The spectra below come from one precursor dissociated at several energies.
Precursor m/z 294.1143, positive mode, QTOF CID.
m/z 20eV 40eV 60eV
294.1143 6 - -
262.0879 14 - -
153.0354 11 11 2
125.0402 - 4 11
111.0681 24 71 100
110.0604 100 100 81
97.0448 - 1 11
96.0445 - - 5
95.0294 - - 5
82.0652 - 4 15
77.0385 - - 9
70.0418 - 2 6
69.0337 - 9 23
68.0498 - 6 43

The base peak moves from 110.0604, C6H8NO+, at the lowest energy to 111.0681, C6H9NO+, at the highest.
{"adduct": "[M+H]+", "fragments": "262.0879 C14H13FNO3+; 153.0354 C8H6FO2+; 125.0402 C7H6FO+; 111.0681 C6H9NO+; 110.0604 C6H8NO+; 97.0448 C6H6F+; 82.0652 C5H8N+; 68.0498 C4H6N+", "formula": "C15H16FNO4", "smiles": "O(C)C(=O)c1cc(F)c(C)c(OCc2nc(C)c(C)o2)c1"}
